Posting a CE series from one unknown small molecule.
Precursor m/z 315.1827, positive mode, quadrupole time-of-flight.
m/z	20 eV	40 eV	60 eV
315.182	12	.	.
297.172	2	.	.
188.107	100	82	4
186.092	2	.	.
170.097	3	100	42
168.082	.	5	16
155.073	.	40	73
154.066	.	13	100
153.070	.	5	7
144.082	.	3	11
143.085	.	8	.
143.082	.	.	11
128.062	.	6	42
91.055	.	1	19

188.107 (C12H14NO+) is most intense at low collision energy but is overtaken by 154.066 (C11H8N+) at high collision energy.
Note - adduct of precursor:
[M+H]+
Interpreted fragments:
188.107 C12H14NO+; 170.097 C12H12N+; 168.082 C12H10N+; 155.073 C11H9N+; 154.066 C11H8N+; 144.082 C10H10N+; 128.062 C10H8+; 91.055 C7H7+
Which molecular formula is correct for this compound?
C17H22N4O2
In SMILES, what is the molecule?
Cc1ccc(N2CCCC2)c(C(=O)Nc2cc(CO)nn2C)c1
Which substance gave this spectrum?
N-[3-(hydroxymethyl)-1-methyl-1H-pyrazol-5-yl]-5-methyl-2-(pyrrolidin-1-yl)benzamide
